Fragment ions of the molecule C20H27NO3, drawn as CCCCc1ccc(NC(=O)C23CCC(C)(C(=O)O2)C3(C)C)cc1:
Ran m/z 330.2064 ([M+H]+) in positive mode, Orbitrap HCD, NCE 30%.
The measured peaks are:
peak_mz = [109.1007,153.0901,176.1072];
intensity = [100,7,6];
annotation = ["C8H13+","C9H13O2+",""]
